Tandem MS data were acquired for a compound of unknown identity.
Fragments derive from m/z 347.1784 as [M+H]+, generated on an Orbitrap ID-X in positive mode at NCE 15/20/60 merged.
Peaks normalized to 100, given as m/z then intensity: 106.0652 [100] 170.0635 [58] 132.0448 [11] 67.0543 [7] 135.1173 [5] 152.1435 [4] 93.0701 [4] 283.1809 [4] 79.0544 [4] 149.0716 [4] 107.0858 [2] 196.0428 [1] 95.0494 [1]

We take [M+H]+, so the intact neutral weighs 347.1784 - 1.0073 = 346.1711 Da.
Elemental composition C19H26N2O2S (-1.1 ppm, RDBE 8), picked from 27 formulas within 5 ppm.
How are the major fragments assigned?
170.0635 C8H12NOS+, loss of C11H15NO
135.1173 C10H15+, loss of C9H12N2O2S
132.0448 C8H6NO+, loss of C11H21NOS
106.0652 C7H8N+, loss of C12H19NO2S
67.0543 C5H7+, loss of C14H20N2O2S
Substructures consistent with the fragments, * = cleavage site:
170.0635 *Nc1ccccc1C[S+](C)[O-]
135.1173 *C1CC2CC1C1CCCC21
132.0448 *Cc1ccccc1NC(*)=O
106.0652 *Cc1ccccc1N*
This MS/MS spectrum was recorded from C[S+]([O-])Cc1ccccc1NC(=O)NC1CC2CC1C1CCCC21, which has the formula C19H26N2O2S.
